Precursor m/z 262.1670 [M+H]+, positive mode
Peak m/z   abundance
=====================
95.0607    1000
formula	C13H19N5O
rdbe	7
smiles	Cn1cc(CNc2nnc(CC3CCCC3)o2)cn1
instrument	Bruker timsTOF Pro 2
collision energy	40 eV
ccs	166.7
